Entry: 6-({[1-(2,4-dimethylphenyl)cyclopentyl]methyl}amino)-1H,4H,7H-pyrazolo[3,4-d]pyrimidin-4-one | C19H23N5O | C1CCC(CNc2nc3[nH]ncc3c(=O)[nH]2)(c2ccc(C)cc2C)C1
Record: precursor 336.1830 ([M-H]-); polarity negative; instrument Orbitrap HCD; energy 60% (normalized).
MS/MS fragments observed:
55.0298  30; 106.0279  46; 133.0150  38; 162.0413  100; 164.0573  28
